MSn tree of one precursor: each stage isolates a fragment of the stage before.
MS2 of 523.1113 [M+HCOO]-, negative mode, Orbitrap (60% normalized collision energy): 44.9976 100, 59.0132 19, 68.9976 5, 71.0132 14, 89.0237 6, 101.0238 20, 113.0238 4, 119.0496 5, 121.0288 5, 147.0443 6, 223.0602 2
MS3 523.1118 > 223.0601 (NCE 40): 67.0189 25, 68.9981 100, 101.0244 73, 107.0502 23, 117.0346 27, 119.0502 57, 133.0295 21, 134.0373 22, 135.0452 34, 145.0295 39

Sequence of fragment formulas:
C20H27O14S- -(C9H16O9S)-> C11H11O5-
Formula	C19H26O12S
Smiles	C1(OC2OC=C(C(=O)OC)C3C(O)C=C(COC(=O)SC)C23)OC(CO)C(O)C(O)C1O
Name	Paederosidic acid methyl ester
